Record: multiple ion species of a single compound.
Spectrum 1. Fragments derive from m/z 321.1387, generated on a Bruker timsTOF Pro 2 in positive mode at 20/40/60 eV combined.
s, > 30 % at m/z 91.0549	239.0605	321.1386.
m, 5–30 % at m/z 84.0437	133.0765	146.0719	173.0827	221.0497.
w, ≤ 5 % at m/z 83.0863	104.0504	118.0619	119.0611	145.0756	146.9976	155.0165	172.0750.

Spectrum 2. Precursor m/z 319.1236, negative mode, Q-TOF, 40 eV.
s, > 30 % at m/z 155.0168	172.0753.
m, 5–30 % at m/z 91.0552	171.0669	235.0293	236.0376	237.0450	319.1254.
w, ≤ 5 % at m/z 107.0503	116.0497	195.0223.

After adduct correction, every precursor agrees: 320.1314 from 321.1387 as [M+H]+; 320.1309 from 319.1236 as [M-H]-.
{"formula": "C15H20N4O2S", "fragments": "from the [M-H]- precursor, 237.0450 C9H9N4O2S-; 236.0376 C9H8N4O2S-; 235.0293 C9H7N4O2S-; 155.0168 C7H7O2S-; 91.0552 C7H7-", "smiles": "Cc1cccc(S(=O)(=O)Nc2ncn(C3CCCCC3)n2)c1"}
